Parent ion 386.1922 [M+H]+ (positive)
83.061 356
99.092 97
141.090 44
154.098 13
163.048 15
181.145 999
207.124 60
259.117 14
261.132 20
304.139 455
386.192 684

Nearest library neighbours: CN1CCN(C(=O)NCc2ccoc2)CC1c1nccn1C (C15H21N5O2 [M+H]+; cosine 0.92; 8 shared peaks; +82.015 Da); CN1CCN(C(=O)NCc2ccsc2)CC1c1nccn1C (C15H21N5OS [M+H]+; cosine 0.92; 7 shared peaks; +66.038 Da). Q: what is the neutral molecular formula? C16H22F3N7O. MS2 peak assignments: 304.139 C12H17F3N5O+; 207.124 C10H15N4O+; 181.145 C9H17N4+; 99.092 C5H11N2+; 83.061 C4H7N2+. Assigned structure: CN1CCN(C(=O)NCc2cn(C)nc2C(F)(F)F)CC1c1nccn1C. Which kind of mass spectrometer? Bruker timsTOF Pro 2. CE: 20 eV. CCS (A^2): 181.5.
